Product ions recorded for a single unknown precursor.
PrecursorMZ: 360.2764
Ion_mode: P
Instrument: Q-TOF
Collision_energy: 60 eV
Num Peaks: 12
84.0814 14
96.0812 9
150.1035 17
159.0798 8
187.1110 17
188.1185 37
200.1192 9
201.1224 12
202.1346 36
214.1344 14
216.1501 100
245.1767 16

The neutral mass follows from [M+H]+ as 360.2764 - 1.0073 = 359.2691 Da.
The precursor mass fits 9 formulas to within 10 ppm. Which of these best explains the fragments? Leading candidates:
C20H33N5O +1.7 ppm, 96%
C18H38N3O2P -2.9 ppm, 13%
C19H38ClN3O -3.4 ppm, 13%
C19H37NO5 +5.4 ppm, 13%
C20H38FNOS +9.2 ppm, 19%
Fragment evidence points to C20H33N5O; deviation +1.7 ppm, 7 rings plus double bonds.
Sub-formulas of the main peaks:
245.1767 C14H21N4+, loss of C6H13NO
216.1501 C13H18N3+, loss of C7H16N2O
214.1344 C13H16N3+, loss of C7H18N2O
202.1346 C12H16N3+, loss of C8H18N2O
188.1185 C11H14N3+, loss of C9H20N2O
150.1035 C8H12N3+, loss of C12H22N2O
84.0814 C5H10N+, loss of C15H24N4O; tetrahydropyridinium (piperidine type)
Which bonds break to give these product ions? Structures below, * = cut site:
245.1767 *CN1CCC(c2nccc(N3CCCC3)n2)CC1
216.1501 *CCC(CC*)c1nccc(N2CCCC2)n1
214.1344 *CCC(CC*)c1nccc(N2CCCC2)n1
150.1035 *c1nccc(N2CCCC2)n1
The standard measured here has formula C20H33N5O and structure CN(CC(O)CN1CCC(c2nccc(N3CCCC3)n2)CC1)C1CC1.
